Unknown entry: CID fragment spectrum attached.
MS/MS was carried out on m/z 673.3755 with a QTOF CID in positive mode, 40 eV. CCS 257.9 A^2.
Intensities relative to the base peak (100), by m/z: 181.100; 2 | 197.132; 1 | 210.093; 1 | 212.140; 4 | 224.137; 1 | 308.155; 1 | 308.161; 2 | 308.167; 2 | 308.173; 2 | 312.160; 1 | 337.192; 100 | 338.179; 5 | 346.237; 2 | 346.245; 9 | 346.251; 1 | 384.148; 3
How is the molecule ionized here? [2M+H]+
What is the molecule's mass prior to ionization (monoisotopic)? 336.1838
The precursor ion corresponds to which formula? C42H49N4O4+
Formula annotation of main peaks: 337.192 C21H25N2O2+
m/z 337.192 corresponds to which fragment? C21H25N2O2+
Formula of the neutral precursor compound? C21H24N2O2
Double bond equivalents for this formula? 11
Substructures: amide, lactam, benzene ring, piperidine
Structural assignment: O=C1CCC(C(=O)N2CCC(c3cccc4ccccc34)CC2)CN1
